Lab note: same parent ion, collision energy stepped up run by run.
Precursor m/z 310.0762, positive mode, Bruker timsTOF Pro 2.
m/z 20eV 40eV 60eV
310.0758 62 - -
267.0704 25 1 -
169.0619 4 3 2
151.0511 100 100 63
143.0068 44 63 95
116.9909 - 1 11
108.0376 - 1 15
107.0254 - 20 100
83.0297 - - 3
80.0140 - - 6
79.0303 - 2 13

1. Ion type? [M+H]+
2. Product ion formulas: 151.0511 C7H7N2O2+, 143.0068 C7H5ClF+, 108.0376 C7H5F+
3. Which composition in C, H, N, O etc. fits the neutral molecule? C14H13ClFN3O2
4. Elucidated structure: O=C(NCc1ccc(F)c(Cl)c1)c1cn2c(n1)COCC2
5. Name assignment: N-[(3-chloro-4-fluorophenyl)methyl]-5H,6H,8H-imidazo[2,1-c][1,4]oxazine-2-carboxamide
